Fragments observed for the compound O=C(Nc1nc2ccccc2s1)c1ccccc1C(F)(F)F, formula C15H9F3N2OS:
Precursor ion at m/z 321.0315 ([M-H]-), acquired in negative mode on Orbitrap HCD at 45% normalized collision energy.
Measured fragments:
strong (>30%): 145.0262 [C7H4F3-]
medium (5-30%): 253.0231 [C14H6FN2S-] 281.0180 [C15H6FN2OS-] 321.0306 [C15H8F3N2OS-]
weak (<5%): 57.9751 149.0170 [C7H5N2S-] 189.0160 233.0168 261.0117 [C15H5N2OS-] 301.0243 [C15H7F2N2OS-]
